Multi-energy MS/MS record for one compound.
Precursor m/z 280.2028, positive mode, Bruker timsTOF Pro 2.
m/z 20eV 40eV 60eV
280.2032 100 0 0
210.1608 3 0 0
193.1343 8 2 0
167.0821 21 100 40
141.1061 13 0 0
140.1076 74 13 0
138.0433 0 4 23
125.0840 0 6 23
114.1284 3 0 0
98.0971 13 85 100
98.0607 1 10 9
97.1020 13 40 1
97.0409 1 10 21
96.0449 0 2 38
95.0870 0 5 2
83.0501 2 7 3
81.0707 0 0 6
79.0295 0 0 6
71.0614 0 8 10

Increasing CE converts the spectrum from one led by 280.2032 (C15H26N3O2+) to one led by 98.0971 (C6H12N+).
- Adduct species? [M+H]+
- Fragment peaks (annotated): 167.0821 C8H11N2O2+, 140.1076 C8H14NO+, 138.0433 C6H6N2O2+, 125.0840 C7H11NO+, 98.0971 C6H12N+, 97.1020 C7H13+, 97.0409 C4H5N2O+, 96.0449 C5H6NO+
- Neutral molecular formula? C15H25N3O2
- Proposed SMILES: CCCc1ncc(CNC(=O)N2CC(C)CC2(C)C)o1
